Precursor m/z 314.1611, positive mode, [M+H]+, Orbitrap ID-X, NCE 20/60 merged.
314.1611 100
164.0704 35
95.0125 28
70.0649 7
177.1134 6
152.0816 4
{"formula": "C16H19N5O2", "smiles": "C(=O)(c1ccco1)N1CCN(C2=CC3=NCC(C)N3C=N2)CC1", "name": "1-(FURAN-2-CARBONYL)-4-{3-METHYL-2H,3H-IMIDAZO[1,2-C]PYRIMIDIN-7-YL}PIPERAZINE"}
